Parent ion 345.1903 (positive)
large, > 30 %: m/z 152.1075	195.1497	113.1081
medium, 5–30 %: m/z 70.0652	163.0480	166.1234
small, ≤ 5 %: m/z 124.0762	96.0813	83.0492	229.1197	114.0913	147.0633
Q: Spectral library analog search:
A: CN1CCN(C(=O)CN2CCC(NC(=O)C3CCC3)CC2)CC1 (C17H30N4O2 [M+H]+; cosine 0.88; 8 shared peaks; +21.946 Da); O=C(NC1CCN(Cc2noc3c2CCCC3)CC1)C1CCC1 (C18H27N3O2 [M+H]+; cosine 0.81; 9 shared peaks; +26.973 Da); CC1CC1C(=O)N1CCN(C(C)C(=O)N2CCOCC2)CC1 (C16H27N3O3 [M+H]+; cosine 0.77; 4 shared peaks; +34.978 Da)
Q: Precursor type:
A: [M+H]+
Q: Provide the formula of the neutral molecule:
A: C16H23F3N4O
Q: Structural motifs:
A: amide; tertiary amine; piperidine; imidazole; trifluoromethyl
Q: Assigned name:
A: N-(1-{[1-(2,2,2-trifluoroethyl)-1H-imidazol-2-yl]methyl}piperidin-4-yl)cyclobutanecarboxamide
Q: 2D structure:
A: O=C(NC1CCN(Cc2nccn2CC(F)(F)F)CC1)C1CCC1
Q: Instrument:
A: Bruker timsTOF Pro 2
Q: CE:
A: 40 eV
Q: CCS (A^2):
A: 178.0
